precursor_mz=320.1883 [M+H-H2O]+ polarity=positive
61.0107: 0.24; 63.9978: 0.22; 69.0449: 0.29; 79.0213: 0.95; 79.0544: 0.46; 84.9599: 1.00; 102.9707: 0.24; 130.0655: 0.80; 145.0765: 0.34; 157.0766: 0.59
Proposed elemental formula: C19H23N5O
Structure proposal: C1(NCc2ccnn2-c2ccccc2)CC(Cn2cccn2)CC1O
Instrument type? Orbitrap ID-X
CE: 60% (normalized)
